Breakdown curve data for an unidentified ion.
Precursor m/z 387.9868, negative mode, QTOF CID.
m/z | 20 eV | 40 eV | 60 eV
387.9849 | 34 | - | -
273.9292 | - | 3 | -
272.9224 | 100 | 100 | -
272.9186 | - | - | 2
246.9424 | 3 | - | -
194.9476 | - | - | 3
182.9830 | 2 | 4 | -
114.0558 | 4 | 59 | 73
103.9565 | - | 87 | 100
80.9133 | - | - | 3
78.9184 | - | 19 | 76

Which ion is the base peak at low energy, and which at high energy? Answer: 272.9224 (C9H6BrO3S-) and 103.9565 (C2O3S-), respectively.
What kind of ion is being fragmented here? [M-H]-
Can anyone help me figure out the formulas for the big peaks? 272.9224 C9H6BrO3S-; 114.0558 C5H8NO2-; 103.9565 C2O3S-; 78.9184 Br-
Formula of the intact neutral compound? C14H16BrNO5S
Identify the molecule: 1-{2-[(4-bromophenyl)methanesulfonyl]acetyl}pyrrolidine-3-carboxylic acid
Propose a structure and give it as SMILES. O=C(O)C1CCN(C(=O)CS(=O)(=O)Cc2ccc(Br)cc2)C1
